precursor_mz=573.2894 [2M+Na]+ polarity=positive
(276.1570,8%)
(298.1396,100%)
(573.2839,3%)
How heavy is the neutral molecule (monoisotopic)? 275.1495. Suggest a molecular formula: C12H17N7O. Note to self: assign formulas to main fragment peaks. 298.1396 C12H17N7NaO+. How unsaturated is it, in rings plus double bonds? 8. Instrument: Bruker timsTOF Pro 2. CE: 20 eV. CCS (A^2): 240.9.
